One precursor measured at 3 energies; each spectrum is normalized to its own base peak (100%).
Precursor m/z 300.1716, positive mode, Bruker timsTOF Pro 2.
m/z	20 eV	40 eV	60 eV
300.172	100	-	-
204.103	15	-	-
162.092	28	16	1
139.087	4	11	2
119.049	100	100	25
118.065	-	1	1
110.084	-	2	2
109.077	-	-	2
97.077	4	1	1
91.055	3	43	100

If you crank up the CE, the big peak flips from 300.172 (C17H22N3O2+) to 91.055 (C7H7+).
Question: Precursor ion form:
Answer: [M+H]+
Question: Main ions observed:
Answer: 204.103 C12H14NO2+, 162.092 C10H12NO+, 139.087 C7H11N2O+, 119.049 C8H7O+, 91.055 C7H7+
Question: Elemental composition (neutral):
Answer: C17H21N3O2
Question: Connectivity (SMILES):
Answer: Cc1ccccc1C(=O)N1CCOCC1c1c(C)n[nH]c1C
